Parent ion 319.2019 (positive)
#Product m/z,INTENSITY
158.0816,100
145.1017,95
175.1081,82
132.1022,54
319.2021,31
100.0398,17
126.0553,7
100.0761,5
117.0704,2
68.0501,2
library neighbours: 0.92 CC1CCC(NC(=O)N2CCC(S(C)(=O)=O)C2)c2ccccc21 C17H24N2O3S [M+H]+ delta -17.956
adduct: [M+H]+
candidate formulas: C18H26N2O3 (+0.9 ppm), C18H29ClF2 (+6.4 ppm), C14H22N8O (+9.3 ppm), C15H30N2O3S (-9.7 ppm); 17 CHNOPSFCl formulas within 10 ppm
formula: C18H26N2O3
fragments: 175.1081 C7H15N2O3+, 158.0816 C7H12NO3+, 145.1017 C11H13+
smiles: COC1CN(C(=O)NC2CCC(C)c3ccccc32)CC1OC
instrument: Bruker timsTOF Pro 2
collision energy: 20 eV
ccs: 178.1
